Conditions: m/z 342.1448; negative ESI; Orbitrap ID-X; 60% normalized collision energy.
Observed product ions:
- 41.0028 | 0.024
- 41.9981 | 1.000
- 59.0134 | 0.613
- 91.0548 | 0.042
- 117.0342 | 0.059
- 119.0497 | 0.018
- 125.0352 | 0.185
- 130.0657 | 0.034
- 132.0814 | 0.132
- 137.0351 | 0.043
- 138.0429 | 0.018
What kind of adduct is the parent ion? [M-H]-
Neutral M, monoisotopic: 343.1532
Write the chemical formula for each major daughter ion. 137.0351 C6H5N2O2-; 132.0814 C9H10N-; 130.0657 C9H8N-; 125.0352 C5H5N2O2-; 117.0342 C8H5O-; 91.0548 C7H7-; 41.9981 CNO-
Going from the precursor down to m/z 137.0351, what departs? C12H15NO2
Hallmark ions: 41.9981 = cyanate
Which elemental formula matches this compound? C18H21N3O4
Which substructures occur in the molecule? amide; benzene ring; morpholine; pyrimidine
Canonical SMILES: c1(C2COCCN2C(=O)CCc2c(C)[nH]c(=O)[nH]c2=O)ccccc1
